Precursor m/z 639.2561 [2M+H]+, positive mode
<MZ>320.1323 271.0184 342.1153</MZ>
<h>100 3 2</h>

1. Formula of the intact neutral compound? C17H21NO3S
2. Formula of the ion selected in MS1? C34H43N2O6S2+
3. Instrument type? Bruker timsTOF Pro 2
4. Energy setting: 20 eV
5. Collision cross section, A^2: 227.4
